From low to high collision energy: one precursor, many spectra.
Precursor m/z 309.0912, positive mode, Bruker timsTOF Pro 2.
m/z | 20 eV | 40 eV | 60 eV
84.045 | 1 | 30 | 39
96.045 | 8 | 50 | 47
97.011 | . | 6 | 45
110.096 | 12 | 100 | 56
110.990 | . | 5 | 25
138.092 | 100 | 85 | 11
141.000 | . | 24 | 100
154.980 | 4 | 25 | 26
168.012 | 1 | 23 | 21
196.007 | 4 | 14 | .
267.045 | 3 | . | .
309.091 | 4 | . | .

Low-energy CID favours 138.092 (C8H12NO+), whereas high-energy CID favours 141.000 (C6H5O2S+).
1. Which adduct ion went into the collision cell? [M+H]+
2. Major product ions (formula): 196.007 C8H6NO3S+; 168.012 C7H6NO2S+; 154.980 C6H3O3S+; 141.000 C6H5O2S+; 138.092 C8H12NO+; 110.990 C5H3OS+; 110.096 C7H12N+; 97.011 C5H5S+
3. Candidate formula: C14H16N2O4S
4. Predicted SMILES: CC1CC1N1CC(NC(=O)c2ccc(C(=O)O)s2)CC1=O
